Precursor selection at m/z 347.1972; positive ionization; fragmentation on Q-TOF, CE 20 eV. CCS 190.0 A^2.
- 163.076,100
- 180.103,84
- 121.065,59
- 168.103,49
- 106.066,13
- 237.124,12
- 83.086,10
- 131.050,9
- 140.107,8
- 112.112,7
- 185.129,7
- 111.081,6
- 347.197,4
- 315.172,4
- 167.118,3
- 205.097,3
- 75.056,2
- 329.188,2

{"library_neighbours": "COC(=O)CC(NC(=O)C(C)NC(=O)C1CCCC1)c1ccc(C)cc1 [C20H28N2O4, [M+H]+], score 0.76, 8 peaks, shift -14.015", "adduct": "[M+H]+", "neutral_mass": "346.1893", "formula": "C19H26N2O4", "fragments": "237.124 C12H17N2O3+; 180.103 C10H14NO2+; 168.103 C9H14NO2+; 163.076 C10H11O2+; 131.050 C9H7O+; 121.065 C8H9O+; 106.066 C7H8N+; 83.086 C6H11+", "name": "methyl 3-[2-(cyclohexylformamido)acetamido]-3-phenylpropanoate", "smiles": "COC(=O)CC(NC(=O)CNC(=O)C1CCCCC1)c1ccccc1"}
